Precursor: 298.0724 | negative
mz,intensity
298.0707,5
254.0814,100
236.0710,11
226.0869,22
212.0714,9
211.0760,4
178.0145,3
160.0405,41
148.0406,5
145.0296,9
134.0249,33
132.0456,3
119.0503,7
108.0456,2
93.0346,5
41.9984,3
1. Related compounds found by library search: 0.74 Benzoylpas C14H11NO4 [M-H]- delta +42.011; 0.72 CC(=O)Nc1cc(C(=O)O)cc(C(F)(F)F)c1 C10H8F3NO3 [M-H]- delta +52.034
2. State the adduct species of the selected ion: [M-H]-
3. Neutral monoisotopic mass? 299.0794
4. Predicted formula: C16H13NO5
5. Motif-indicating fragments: 41.9984 = cyanate
6. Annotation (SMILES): O=C(C=Cc1ccc(O)cc1)Nc1ccc(O)cc1C(=O)O
7. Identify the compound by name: Avenanthramide A
8. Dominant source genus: Avena
9. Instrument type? Orbitrap ID-X
10. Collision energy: NCE 30%
